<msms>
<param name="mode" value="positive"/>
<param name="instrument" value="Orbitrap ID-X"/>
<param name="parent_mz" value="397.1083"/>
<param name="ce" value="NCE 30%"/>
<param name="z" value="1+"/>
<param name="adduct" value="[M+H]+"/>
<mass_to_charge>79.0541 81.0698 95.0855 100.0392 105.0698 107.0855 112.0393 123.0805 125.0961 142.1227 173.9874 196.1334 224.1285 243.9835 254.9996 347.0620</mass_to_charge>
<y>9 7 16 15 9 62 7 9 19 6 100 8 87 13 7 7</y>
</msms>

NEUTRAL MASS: 396.1007
PRECURSOR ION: C19H23Cl2N2O3+
FRAGMENTS: 224.1285 C12H18NO3+, 173.9874 C7H6Cl2N+, 107.0855 C8H11+
FORMULA: C19H22Cl2N2O3
RDBE: 9
GROUPS: amide; lactam; benzene ring; aryl chloride
SMILES: O=C(C1CC(=O)N(c2cc(Cl)cc(Cl)c2)C1)N1CC(C2CCOCC2)C1
